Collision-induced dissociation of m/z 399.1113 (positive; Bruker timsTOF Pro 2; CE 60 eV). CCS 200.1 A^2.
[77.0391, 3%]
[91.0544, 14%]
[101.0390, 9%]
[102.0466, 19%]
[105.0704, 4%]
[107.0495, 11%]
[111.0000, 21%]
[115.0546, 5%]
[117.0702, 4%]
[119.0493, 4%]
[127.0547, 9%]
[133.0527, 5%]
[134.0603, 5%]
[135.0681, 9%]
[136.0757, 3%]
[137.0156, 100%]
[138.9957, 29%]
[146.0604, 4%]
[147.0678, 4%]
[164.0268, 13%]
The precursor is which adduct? [M+H]+. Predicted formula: C21H19ClN2O4. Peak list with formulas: 111.0000 C6H4Cl+, 102.0466 C8H6+, 91.0544 C7H7+. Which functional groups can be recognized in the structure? amide, phenol, benzene ring, morpholine, aryl chloride. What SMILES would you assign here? O=C(Cc1coc(-c2ccc(Cl)cc2)n1)N1CCOC(c2cccc(O)c2)C1.
